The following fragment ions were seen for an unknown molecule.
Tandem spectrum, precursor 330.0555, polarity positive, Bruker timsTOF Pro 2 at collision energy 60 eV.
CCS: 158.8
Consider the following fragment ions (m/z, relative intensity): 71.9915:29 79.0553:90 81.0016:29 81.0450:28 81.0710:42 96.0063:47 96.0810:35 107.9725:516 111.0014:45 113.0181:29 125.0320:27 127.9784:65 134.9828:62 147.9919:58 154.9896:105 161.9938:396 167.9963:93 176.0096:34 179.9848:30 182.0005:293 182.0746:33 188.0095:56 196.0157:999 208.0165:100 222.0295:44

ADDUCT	[M+H]+
NEUTRAL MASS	329.0480
PRECURSOR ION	C10H15F3N3O2S2+
FRAGMENTS	196.0157 C5H5F3N3S+; 182.0005 C4H3F3N3S+; 154.9896 C3H2F3N2S+
FORMULA	C10H14F3N3O2S2
GROUPS	aniline nitrogen, trifluoromethyl
SMILES	FC(F)(F)c1nsc(N2CCCC(S(C)(=O)=O)CC2)n1
